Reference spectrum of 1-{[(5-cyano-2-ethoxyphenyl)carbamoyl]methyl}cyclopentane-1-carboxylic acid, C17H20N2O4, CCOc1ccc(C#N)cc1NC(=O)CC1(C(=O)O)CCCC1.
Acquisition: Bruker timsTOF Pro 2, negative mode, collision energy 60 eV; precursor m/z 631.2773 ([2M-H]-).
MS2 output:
HIGH (>30%): 132.033 [C7H4N2O-]; 133.039 [C7H5N2O-]. MID (5-30%): 161.073 [C9H9N2O-]; 109.065 [C7H9O-]; 153.054 [C8H9O3-]; 153.058. LOW (<5%): 243.113 [C14H15N2O2-].
Collision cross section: 246.3
